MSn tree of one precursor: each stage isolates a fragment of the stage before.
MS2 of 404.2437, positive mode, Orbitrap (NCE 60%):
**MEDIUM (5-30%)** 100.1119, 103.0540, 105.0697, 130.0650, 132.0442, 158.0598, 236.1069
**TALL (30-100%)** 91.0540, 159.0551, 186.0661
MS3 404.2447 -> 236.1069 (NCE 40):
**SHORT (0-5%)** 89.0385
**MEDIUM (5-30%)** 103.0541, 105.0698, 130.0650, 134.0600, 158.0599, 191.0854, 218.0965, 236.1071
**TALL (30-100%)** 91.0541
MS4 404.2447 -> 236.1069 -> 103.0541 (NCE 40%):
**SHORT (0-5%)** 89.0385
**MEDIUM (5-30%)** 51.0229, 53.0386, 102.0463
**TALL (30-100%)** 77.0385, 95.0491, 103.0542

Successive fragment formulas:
C24H30N5O+ -(C8H16N4)-> C16H14NO+ -(C8H7NO)-> C8H7+
Which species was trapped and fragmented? [M+H]+. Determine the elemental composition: C24H29N5O. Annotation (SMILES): CC1CCN(C(CNC(=O)c2ccccc2Cn2cncn2)c2ccccc2)CC1.
